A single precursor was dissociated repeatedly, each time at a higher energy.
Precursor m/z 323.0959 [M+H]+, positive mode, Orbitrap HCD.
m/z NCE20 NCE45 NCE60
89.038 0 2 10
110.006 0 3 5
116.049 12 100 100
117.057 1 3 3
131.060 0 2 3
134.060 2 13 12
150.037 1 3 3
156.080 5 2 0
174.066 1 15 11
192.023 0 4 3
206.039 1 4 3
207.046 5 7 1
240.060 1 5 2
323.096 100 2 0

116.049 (C8H6N+) becomes the base peak at high energy, while 323.096 (C17H15N4OS+) holds that role at low energy.
What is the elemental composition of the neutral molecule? C17H14N4OS
Canonical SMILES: N#Cc1ccccc1Cn1nc(-c2cccs2)n(C2CC2)c1=O
